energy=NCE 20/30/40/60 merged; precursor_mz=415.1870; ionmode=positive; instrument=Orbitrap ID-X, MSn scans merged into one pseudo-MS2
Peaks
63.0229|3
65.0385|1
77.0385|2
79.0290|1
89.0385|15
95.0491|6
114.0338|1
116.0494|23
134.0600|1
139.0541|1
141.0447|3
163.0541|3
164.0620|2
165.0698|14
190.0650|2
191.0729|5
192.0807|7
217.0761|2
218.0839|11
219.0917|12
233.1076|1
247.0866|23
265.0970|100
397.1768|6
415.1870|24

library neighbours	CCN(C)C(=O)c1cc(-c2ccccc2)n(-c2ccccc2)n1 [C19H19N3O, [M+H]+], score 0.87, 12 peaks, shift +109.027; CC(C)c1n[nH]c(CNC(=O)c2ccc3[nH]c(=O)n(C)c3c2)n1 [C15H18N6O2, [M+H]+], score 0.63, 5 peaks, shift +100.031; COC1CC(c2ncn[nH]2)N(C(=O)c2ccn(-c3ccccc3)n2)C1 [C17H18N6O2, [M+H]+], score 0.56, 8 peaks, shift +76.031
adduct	[M+H]+
neutral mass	414.1804
formula	C23H22N6O2
precursor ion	C23H23N6O2+
fragments	397.1768 C23H21N6O+, 247.0866 C16H11N2O+, 219.0917 C15H11N2+, 218.0839 C15H10N2+
diagnostic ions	77.0385 = phenyl
rdbe	16
groups	amide, benzene ring, pyrazole
smiles	CN(C)C(=O)Cn1ccc(NC(=O)c2cc(-c3ccccc3)n(-c3ccccc3)n2)n1
